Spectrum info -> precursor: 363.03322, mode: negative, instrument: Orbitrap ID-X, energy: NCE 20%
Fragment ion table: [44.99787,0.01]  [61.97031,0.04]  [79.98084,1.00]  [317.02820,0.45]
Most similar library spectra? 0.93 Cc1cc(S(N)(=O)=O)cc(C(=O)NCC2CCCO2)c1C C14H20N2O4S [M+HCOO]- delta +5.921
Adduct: [M+HCOO]-
Assigned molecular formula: C11H12ClFN4O2S
Parent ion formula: C12H13ClFN4O4S-
Fragment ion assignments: 317.02820 C11H11ClFN4O2S-, 79.98084 H2NO2S-, 61.97031 NOS-
Putative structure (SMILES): c1c(CCS(N)(=O)=O)nnn1Cc1ccc(F)c(Cl)c1
